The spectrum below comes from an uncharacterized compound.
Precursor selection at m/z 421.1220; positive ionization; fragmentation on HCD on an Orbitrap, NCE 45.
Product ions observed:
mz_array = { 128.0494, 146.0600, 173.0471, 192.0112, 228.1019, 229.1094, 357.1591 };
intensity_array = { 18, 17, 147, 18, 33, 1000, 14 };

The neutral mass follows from [M+H]+ as 421.1220 - 1.0073 = 420.1147 Da.
Formula: C23H20N2O4S, +0.8 ppm, RDBE 15 (one of 118 candidates at 5 ppm).
The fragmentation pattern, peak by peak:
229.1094 C14H15NO2+, loss of C9H6NO2S
228.1019 C14H14NO2+, loss of C9H7NO2S
173.0471 C10H7NO2+, loss of C13H14NO2S
Cleavage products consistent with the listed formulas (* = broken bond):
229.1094 *Nc1ccc2oc3c(c2c1)C(=O)CC(C)(C)C3
228.1019 *Nc1ccc2oc3c(c2c1)C(=O)CC(C)(C)C3
This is N-(7,7-dimethyl-9-oxo-6,7,8,9-tetrahydrodibenzo[b,d]furan-2-yl)-8-quinolinesulfonamide (C23H20N2O4S): CC1(C)CC(=O)c2c(oc3ccc(NS(=O)(=O)c4cccc5cccnc45)cc23)C1
